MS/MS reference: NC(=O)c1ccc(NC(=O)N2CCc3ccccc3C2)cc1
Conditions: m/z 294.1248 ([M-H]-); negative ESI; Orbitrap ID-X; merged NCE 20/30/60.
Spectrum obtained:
Peak m/z	norm. int.
41.9980	27
92.0500	52
117.0453	8
130.0656	2
135.0558	100
161.0350	4
294.1248	54
